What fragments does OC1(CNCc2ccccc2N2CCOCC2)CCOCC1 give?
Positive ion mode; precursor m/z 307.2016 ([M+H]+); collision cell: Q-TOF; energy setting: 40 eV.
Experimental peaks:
| m/z | rel. int. |
|---|---|
| 91.055 | 26 |
| 117.058 | 39 |
| 118.065 | 135 |
| 120.082 | 75 |
| 130.066 | 23 |
| 131.073 | 61 |
| 132.081 | 47 |
| 133.089 | 53 |
| 134.097 | 35 |
| 146.097 | 332 |
| 148.113 | 303 |
| 176.108 | 999 |
